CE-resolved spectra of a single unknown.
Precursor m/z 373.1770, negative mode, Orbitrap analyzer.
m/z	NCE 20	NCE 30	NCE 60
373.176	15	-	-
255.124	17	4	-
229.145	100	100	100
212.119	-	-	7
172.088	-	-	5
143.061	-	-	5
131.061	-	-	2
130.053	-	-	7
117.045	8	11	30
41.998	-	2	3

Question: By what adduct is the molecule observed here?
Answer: [M-H]-
Question: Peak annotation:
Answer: 255.124 C14H15N4O-, 229.145 C13H17N4-, 117.045 C7H5N2-
Question: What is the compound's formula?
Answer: C21H22N6O
Question: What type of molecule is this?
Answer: N-phenylureas
Question: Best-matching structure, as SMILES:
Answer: CN1CCC(NC(=O)Nc2ccc(C#N)cc2)CC1c1nc2ccccc2[nH]1
Question: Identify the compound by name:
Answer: Glasdegib
